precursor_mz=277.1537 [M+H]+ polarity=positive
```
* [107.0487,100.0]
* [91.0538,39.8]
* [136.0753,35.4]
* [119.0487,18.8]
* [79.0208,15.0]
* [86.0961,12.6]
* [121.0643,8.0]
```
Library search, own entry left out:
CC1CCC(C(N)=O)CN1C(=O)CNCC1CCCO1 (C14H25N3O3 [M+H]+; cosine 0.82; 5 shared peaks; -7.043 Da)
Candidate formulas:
C9H21N6O2P (+0.2 ppm), C10H20F4N2O2 (+1.2 ppm), C8H17FN8O2 (+2.1 ppm), C13H22F2N2S (-2.7 ppm), C15H20N2O3 (-3.5 ppm); 7 CHNOPSFCl formulas within 5 ppm
MolecularFormula:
C15H20N2O3
Fingerprint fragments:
136.0753 = tyrosine immonium; 107.0487 = hydroxybenzyl; 91.0538 = benzyl/tropylium; 86.0961 = leucine/isoleucine immonium
Class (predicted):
Organic acids and derivatives > Carboxylic acids and derivatives
Top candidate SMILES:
CC(C)CC1NC(=O)C(Cc2ccc(O)cc2)NC1=O
Which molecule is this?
cyclo(L-Tyr-L-Leu)
Instrument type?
Orbitrap ID-X
CE:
NCE 60
